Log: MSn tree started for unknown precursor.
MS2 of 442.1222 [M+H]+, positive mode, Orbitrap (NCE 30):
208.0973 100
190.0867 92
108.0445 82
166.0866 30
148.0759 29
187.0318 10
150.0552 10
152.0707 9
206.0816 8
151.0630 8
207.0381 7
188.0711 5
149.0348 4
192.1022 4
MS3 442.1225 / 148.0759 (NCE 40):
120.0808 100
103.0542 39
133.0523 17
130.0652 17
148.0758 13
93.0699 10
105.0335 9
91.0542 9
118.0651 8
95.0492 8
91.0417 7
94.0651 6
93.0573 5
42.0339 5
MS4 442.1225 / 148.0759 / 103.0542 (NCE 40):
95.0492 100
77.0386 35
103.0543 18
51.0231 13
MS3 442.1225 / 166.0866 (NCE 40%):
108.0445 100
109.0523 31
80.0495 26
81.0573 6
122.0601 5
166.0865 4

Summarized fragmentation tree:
C19H19F3N3O6+, minus C10H9F3N2O5 gives C9H10NO+, minus CH3NO gives C8H7+
C19H19F3N3O6+, minus C10H7F3N2O4 gives C9H12NO2+
- Determine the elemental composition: C19H18F3N3O6
- What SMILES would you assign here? CC(=O)Nc1ccc(OCC(C)(O)C(=O)Nc2ccc([N+](=O)[O-])c(C(F)(F)F)c2)cc1
- Identified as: Andarine
